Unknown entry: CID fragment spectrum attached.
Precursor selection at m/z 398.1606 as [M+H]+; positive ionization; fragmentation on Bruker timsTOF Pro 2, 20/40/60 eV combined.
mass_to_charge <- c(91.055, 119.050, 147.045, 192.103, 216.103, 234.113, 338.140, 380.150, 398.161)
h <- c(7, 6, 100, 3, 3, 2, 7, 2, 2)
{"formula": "C22H23NO6", "smiles": "COc1cc2c(cc1OC)C(CC(=O)O)N(C(=O)c1ccc3c(c1)CCO3)CC2"}
